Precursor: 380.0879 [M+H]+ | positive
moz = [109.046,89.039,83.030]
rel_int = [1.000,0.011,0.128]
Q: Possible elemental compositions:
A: C13H18ClF4NO5 (-0.9 ppm), C17H15F2N3O3S (+1.1 ppm), C12H15F6N3O2S (+4.5 ppm); 148 CHNOPSFCl formulas within 10 ppm
Q: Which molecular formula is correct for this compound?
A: C17H15F2N3O3S
Q: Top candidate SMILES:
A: COc1cc(S(=O)(=O)Nc2ccnn2Cc2ccc(F)cc2)ccc1F
Q: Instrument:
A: Bruker timsTOF Pro 2
Q: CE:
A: 60 eV
Q: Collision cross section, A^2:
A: 185.3
